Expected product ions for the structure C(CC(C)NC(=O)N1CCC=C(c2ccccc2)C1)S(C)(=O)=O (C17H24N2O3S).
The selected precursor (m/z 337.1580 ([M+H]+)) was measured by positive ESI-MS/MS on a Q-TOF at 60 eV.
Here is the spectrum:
strong (>30%): 128.063
medium (5-30%): 115.055 91.055 127.055 167.074 141.071 117.070 145.053 130.067 186.092 143.074 143.086
